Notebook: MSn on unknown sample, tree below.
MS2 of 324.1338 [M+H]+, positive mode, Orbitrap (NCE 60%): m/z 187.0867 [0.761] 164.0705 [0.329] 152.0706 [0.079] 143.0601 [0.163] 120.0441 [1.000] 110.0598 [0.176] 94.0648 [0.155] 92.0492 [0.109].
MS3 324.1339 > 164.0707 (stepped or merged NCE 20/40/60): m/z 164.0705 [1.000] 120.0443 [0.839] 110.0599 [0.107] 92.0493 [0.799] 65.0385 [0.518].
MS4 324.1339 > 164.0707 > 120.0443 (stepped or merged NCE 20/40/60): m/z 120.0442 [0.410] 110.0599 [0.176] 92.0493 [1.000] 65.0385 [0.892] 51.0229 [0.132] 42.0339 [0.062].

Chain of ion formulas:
C18H18N3O3+ -(C9H8N2O)-> C9H10NO2+ -(C2H4O)-> C7H6NO+
Question: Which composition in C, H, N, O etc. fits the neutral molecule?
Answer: C18H17N3O3
Question: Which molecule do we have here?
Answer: 2-(2-methyl-4-oxo-3(4H)-quinazolinyl)ethyl 6-methylnicotinate
Question: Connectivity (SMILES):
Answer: Cc1ccc(C(=O)OCCn2c(C)nc3ccccc3c2=O)cn1
